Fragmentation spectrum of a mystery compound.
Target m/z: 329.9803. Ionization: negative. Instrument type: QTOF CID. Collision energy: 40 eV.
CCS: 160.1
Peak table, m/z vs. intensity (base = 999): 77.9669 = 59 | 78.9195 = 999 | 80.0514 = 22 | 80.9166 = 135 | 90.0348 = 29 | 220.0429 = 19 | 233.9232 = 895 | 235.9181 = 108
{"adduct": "[M-H]-", "formula": "C12H14BrNO3S", "smiles": "O=S(=O)(NC1C=CC(CO)C1)c1ccccc1Br"}
